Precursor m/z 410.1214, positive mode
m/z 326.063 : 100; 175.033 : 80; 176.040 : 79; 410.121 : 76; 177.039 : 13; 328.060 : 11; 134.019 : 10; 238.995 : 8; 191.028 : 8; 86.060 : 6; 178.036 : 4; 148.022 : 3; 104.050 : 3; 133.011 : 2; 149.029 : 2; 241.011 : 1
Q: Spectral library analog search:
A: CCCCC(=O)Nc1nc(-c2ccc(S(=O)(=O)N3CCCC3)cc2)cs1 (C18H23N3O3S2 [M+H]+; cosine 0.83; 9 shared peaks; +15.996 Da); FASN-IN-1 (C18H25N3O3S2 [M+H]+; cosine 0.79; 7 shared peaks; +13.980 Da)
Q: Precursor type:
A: [M+H]+
Q: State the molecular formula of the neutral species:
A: C18H23N3O4S2
Q: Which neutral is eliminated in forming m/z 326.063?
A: C5H8O
Q: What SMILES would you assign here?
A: CC(C)CC(=O)Nc1nc(-c2ccc(S(=O)(=O)N3CCOCC3)cc2)cs1
Q: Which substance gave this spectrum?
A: 3-methyl-N-{4-[4-(morpholine-4-sulfonyl)phenyl]-1,3-thiazol-2-yl}butanamide
Q: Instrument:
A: Bruker timsTOF Pro 2
Q: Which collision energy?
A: stepped 20/40/60 eV
Q: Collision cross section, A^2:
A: 208.4
